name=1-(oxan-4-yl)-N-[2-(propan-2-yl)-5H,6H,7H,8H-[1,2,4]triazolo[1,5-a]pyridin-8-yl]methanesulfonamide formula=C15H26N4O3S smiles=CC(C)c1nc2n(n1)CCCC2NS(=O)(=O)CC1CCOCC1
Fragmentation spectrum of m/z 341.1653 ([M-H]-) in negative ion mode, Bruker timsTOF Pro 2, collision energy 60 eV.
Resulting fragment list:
**High [> 30 %]** 94.042 95.049 110.073
**Mid [5–30 %]** 63.963
**Low [≤ 5 %]** 77.966 79.983
